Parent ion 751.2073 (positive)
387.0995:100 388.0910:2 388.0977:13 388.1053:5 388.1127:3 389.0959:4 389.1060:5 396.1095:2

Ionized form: [2M+Na]+. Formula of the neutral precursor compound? C17H20N2O5S. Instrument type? Bruker timsTOF Pro 2. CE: 20 eV. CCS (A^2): 265.1.
